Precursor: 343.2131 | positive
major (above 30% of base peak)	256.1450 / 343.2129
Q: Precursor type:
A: [M+H]+
Q: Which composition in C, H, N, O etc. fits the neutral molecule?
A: C19H26N4O2
Q: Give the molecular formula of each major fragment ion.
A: 256.1450 C15H18N3O+
Q: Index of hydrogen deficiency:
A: 9
Q: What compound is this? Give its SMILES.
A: Cc1nc2cc(C(=O)N3CCCCC3CN3CCOCC3)ccc2[nH]1
Q: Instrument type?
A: Bruker timsTOF Pro 2
Q: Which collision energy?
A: 20 eV
Q: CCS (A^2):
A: 186.3
